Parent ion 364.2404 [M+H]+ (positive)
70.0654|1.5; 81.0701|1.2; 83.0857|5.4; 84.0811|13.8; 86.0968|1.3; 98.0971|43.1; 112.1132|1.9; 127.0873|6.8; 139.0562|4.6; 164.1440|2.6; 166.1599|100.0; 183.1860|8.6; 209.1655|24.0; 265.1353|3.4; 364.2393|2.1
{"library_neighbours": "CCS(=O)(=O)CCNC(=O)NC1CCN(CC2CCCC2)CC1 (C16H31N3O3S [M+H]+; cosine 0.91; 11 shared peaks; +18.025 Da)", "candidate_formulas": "C20H30FN3O2 (+2.5 ppm), C20H33N3OS (-3.6 ppm), C15H31ClFN7 (+4.9 ppm), C15H30F5N3O (+6.1 ppm), C17H34FN3O2S (-6.8 ppm); 23 CHNOPSFCl formulas within 10 ppm", "formula": "C20H30FN3O2", "precursor_ion": "C20H31FN3O2+", "diagnostic_ions": "84.0811 = tetrahydropyridinium (piperidine type)", "smiles": "COc1cc(F)cc(CNC(=O)NC2CCN(CC3CCCC3)CC2)c1", "instrument": "Bruker timsTOF Pro 2", "collision_energy": "40 eV", "ccs": "190.6"}
